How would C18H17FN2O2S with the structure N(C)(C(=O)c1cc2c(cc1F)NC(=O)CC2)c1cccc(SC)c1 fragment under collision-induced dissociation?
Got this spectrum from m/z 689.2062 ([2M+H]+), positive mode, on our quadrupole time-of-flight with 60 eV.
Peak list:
Abundant [>30%]: 192.0457 [C10H7FNO2+]
Less abundant [5-30%]: 180.0479 [C9H10NOS+]	205.0809	107.0759	154.0681 [C8H12NS+]	146.0624
